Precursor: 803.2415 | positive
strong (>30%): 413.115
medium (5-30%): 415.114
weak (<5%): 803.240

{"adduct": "[2M+Na]+", "formula": "C19H20ClFN4O2", "precursor_ion": "C38H40Cl2F2N8NaO4+", "instrument": "Bruker timsTOF Pro 2", "collision_energy": "20 eV", "ccs": "263.2"}
